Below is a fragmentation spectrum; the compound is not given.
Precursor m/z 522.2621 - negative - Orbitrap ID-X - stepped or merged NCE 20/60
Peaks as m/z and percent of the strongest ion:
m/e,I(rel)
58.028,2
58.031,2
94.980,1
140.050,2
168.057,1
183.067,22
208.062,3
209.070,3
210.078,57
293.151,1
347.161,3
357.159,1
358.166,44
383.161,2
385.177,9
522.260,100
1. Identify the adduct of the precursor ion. [M-H]-
2. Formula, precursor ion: C30H32N7O2-
3. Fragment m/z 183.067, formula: C10H7N4-
4. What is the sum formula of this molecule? C30H33N7O2
5. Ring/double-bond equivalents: 18
6. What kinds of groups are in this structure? amide; aniline nitrogen; benzene ring; piperidine; pyrazole; pyrimidine
7. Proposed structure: c1c(C(=O)Nc2ccc(C(C)C)c(C)c2)cccc1-c1nn(C2CCCN(C(=O)C=C)C2)c2ncnc(N)c12
